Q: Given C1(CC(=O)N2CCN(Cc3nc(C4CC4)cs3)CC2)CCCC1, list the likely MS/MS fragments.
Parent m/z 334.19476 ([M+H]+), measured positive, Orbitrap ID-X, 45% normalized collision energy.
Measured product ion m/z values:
57.06973 146 C4H9+
98.07099 108
118.06494 110 C8H8N+
159.09152 158
167.08546 107
185.07089 999
278.12900 150
